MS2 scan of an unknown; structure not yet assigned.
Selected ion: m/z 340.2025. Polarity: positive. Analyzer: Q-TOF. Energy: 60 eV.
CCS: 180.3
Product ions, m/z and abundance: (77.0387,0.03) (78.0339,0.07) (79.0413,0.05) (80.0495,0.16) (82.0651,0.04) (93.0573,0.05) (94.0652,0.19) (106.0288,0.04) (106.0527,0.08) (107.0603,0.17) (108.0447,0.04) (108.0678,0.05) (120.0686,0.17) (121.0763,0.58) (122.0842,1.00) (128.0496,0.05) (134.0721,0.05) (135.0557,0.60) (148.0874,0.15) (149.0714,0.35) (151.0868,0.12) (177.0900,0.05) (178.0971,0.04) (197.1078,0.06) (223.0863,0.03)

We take [M+H]+, so the intact neutral weighs 340.2025 - 1.0073 = 339.1952 Da.
Of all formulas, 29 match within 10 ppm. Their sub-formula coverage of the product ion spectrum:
C20H25N3O2 +1.6 ppm, 100%
C15H26ClN7 +4.1 ppm, 97%
C13H22FN9O +6.2 ppm, 99%
The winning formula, C20H25N3O2, shows a +1.6 ppm deviation and RDBE 10.
The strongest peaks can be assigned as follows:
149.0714 C8H9N2O+, loss of C12H17NO
135.0557 C7H7N2O+, loss of C13H19NO
122.0842 C7H10N2+, loss of C13H16NO2
121.0763 C7H9N2+, loss of C13H17NO2
94.0652 C6H8N+, loss of C14H18N2O2
Suggested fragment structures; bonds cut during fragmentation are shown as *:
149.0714 *C(=O)c1ccc(N(C)C)nc1
122.0842 *c1ccc(N(C)C)nc1
121.0763 *c1ccc(N(C)C)nc1
Correct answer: C1(c2ccccc2)CN(C(=O)c2ccc(N(C)C)nc2)C(C)(C)CO1 with formula C20H25N3O2
